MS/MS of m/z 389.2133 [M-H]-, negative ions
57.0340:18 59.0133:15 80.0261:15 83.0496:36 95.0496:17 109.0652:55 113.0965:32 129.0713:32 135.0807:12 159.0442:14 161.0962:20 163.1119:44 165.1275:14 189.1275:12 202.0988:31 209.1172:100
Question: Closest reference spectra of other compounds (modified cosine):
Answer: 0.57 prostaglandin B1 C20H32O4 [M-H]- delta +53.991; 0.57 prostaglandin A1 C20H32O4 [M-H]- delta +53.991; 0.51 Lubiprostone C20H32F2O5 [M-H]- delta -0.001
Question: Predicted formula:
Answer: C20H32F2O5
Question: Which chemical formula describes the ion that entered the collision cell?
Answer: C20H31F2O5-
Question: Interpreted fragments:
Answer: 209.1172 C12H17O3-, 163.1119 C11H15O-, 109.0652 C7H9O-
Question: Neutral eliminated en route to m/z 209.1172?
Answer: C8H14F2O2
Question: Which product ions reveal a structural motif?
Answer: 59.0133 = acetate or sugar cross-ring ion
Question: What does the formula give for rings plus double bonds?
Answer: 4
Question: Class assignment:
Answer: Lipids and lipid-like molecules > Fatty Acyls > Eicosanoids
Question: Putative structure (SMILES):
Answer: C(CCCC(=O)O)CCC1C(=O)CC(O)C1CCC(=O)C(F)(F)CCCC
Question: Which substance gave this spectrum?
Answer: Prostan-1-oic acid, 16,16-difluoro-11-hydroxy-9,15-dioxo-, (11alpha)-
Question: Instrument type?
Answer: Orbitrap ID-X
Question: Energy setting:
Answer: 60% (normalized)
